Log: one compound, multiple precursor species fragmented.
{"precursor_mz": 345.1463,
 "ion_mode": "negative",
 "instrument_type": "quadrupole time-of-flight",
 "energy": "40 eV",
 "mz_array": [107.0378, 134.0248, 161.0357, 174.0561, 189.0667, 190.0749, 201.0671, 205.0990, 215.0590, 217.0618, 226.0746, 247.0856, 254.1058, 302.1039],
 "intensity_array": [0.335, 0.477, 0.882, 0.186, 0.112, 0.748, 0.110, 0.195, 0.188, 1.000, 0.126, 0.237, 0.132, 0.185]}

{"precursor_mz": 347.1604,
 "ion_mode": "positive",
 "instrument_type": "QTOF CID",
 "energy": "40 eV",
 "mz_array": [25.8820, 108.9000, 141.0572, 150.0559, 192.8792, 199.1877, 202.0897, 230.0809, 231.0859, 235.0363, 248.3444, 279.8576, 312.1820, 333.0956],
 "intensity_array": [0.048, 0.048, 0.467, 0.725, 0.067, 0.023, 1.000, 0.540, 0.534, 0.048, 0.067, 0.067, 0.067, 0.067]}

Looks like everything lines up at 346.1536 from 345.1463 as [M-H]-; 346.1531 from 347.1604 as [M+H]+ neutral.
formula	C18H22N2O5
fragments	from the [M+H]+ precursor, 230.0809 C13H12NO3+; 150.0559 C8H8NO2+; 141.0572 C10H7N+
smiles	COC(=O)C1CC(C(=O)Nc2ccc(OC)cc2C(=O)NC2CC2)C1
